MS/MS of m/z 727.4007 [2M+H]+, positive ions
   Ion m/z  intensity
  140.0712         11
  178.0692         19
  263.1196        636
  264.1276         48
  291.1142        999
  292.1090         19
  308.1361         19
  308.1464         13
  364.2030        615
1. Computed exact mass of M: 363.1958
2. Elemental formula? C19H26FN3O3
3. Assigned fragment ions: 364.2030 C19H27FN3O3+, 291.1142 C15H16FN2O3+
4. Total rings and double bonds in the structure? 8
5. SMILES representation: CCN(CC(=O)NC(C)(C)C)C(=O)C1CC(=O)N(c2ccccc2F)C1
6. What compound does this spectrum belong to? N-tert-butyl-2-{N-ethyl-1-[1-(2-fluorophenyl)-5-oxopyrrolidin-3-yl]formamido}acetamide
7. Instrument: Bruker timsTOF Pro 2
8. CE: 20/40/60 eV combined
9. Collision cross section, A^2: 268.7
